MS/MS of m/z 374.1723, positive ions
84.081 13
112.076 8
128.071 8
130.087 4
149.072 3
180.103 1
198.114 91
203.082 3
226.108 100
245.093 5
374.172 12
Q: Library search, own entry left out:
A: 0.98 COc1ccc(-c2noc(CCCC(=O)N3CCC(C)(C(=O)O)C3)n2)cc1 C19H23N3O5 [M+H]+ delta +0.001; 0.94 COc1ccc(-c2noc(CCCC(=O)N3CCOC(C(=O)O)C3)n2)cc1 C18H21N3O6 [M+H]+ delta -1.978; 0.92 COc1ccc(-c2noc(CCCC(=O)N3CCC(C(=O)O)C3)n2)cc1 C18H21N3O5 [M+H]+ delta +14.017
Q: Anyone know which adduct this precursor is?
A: [M+H]+
Q: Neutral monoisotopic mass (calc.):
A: 373.1638
Q: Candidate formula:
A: C19H23N3O5
Q: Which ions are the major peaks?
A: 198.114 C10H16NO3+; 128.071 C6H10NO2+; 84.081 C5H10N+
Q: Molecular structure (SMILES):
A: COc1ccc(-c2noc(CCCC(=O)N3CCCC(C(=O)O)C3)n2)cc1
Q: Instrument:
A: Bruker timsTOF Pro 2
Q: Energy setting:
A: 20/40/60 eV combined
Q: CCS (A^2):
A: 188.5
